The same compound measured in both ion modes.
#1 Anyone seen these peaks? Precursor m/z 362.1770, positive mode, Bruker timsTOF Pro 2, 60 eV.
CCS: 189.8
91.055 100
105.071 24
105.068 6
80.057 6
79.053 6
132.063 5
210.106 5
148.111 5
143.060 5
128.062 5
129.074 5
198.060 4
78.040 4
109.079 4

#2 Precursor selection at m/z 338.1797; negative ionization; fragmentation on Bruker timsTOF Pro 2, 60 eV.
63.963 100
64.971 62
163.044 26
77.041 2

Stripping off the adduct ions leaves 339.1878 from 362.1770 as [M+Na]+, 339.1870 from 338.1797 as [M-H]-.
FORMULA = C18H29NO3S
FRAGMENTS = from the [M+Na]+ precursor, 198.060 C9H12NO2S+; 148.111 C10H14N+; 128.062 C10H8+; 91.055 C7H7+; 79.053 C6H7+
SMILES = CCC(CC)C(NS(=O)(=O)CC1CCOCC1)c1ccccc1
